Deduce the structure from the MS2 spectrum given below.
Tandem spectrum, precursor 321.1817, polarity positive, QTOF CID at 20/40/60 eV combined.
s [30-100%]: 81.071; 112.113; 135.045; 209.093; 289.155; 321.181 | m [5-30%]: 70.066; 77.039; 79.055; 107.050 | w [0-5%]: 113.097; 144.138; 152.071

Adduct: [M+H]+
Neutral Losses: CH4O (methanol) to 289.155
Formula: C17H24N2O4
Smiles: COC1CCC(N(C)C(=O)NCc2ccc(C(=O)O)cc2)CC1
